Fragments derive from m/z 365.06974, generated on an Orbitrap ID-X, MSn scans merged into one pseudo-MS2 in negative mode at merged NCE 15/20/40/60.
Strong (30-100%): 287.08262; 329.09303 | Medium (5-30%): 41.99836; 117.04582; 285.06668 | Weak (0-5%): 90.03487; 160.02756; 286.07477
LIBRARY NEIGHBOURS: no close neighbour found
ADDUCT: [M+Cl]-
FORMULA: C20H14N2O3
FRAGMENTS: 329.09303 C20H13N2O3-; 287.08262 C18H11N2O2-; 286.07477 C18H10N2O2-; 285.06668 C18H9N2O2-; 117.04582 C7H5N2-; 41.99836 CNO-
DIAGNOSTIC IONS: 41.99836 = cyanate
SMILES: CC(=O)Nc1ccc2c(c1)C(=O)N(c1ccc3ccccc3c1)C2=O
